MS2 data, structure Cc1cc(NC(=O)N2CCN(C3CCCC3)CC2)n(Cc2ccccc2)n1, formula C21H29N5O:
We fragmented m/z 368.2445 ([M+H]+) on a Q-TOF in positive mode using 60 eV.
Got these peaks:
65.040 <22> 69.070 <38> 87.092 <202> 91.055 <1000> 155.154 <105>
